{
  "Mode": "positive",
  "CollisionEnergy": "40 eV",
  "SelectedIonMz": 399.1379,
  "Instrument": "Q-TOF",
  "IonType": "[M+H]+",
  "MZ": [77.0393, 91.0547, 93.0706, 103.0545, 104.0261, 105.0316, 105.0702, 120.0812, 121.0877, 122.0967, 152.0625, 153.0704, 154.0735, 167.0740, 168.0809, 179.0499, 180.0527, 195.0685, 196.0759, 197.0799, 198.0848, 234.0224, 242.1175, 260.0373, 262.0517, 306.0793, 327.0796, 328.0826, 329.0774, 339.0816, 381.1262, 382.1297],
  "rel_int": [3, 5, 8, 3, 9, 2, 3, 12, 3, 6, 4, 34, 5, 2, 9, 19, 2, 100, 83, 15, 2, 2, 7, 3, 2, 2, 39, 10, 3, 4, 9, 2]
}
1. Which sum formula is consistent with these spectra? C21H22N2O4S
2. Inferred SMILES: O=C(Nc1ccccc1)c1ccc(S(=O)(=O)N2CC3CC4CC3C2C4O)cc1
